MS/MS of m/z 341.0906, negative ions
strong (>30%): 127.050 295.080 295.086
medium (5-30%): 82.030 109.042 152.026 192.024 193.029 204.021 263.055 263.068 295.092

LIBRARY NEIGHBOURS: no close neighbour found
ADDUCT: [M+HCOO]-
CANDIDATE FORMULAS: C12H13FN4O4 (+1.1 ppm), C14H17ClN2O3 (-1.3 ppm), C9H18Cl2N6O (+1.6 ppm), C9H17ClF4N2O2 (+3.1 ppm); 40 CHNOPSFCl formulas within 10 ppm
FORMULA: C14H17ClN2O3
FRAGMENTS: 295.086 C14H16ClN2O3-; 263.055 C13H12ClN2O2-; 127.050 C5H7N2O2-
NEUTRAL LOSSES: CH2O2 (formic acid from the adduct) to 295.086
SMILES: O=C(NCC(OC)c1cccc(Cl)c1)C1CCC(=O)N1
INSTRUMENT: Bruker timsTOF Pro 2
COLLISION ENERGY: 20/40/60 eV combined
CCS: 175.9
